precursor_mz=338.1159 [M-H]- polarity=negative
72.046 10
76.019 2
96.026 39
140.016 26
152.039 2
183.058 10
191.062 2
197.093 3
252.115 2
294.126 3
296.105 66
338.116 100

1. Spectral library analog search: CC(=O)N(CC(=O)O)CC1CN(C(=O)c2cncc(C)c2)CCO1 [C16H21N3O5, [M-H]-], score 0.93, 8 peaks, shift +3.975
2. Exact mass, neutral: 339.1230
3. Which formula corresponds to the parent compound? C15H18FN3O5
4. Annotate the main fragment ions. 296.105 C13H15FN3O4-; 197.093 C9H13N2O3-; 183.058 C8H8FN2O2-; 96.026 C5H3FN-; 72.046 C3H6NO-
5. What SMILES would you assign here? c1ncc(F)cc1C(=O)N1CCOC(CN(CC(=O)O)C(C)=O)C1
6. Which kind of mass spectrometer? Bruker timsTOF Pro 2
7. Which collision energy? stepped 20/40/60 eV
8. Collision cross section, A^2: 172.8
